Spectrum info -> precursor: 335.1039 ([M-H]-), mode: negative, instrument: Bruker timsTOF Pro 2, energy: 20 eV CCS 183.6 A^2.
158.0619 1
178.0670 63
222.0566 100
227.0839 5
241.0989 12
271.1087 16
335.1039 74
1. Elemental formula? C16H17FN2O5
2. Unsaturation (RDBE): 9
3. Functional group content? carboxylic acid; amide; lactam; benzene ring; morpholine; aryl fluoride
4. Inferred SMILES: O=C(O)C1COCCN1C(=O)c1cc(N2CCCC2=O)ccc1F
